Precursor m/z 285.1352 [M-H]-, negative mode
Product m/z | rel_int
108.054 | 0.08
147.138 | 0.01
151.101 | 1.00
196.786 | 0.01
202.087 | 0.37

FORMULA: C15H18N4O2
SMILES: Cc1nc(C2CCN(C(=O)c3ccc(C)c(O)c3)C2)n[nH]1
INSTRUMENT: Bruker timsTOF Pro 2
COLLISION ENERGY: 40 eV
CCS: 190.2
